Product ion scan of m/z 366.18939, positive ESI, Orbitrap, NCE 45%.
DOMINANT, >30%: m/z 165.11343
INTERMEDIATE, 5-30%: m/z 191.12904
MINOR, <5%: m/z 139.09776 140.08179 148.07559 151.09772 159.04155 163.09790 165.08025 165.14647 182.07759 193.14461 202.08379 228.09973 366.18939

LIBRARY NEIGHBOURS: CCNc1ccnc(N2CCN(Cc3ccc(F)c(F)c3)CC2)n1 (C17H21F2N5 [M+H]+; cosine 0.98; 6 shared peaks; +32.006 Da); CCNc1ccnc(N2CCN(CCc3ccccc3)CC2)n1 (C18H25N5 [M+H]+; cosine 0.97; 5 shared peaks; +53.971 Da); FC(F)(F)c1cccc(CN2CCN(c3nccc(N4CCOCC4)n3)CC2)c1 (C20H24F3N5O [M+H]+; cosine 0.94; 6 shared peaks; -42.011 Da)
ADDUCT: [M+H]+
CANDIDATE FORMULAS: C15H29ClFN5S (+1.3 ppm), C18H22F3N5 (-1.7 ppm), C15H23N7O4 (+2.6 ppm), C12H27ClF3N5O2 (+4.3 ppm); 20 CHNOPSFCl formulas within 5 ppm
FORMULA: C18H22F3N5
SMILES: CN(C)c1ccnc(N2CCN(Cc3ccccc3C(F)(F)F)CC2)n1
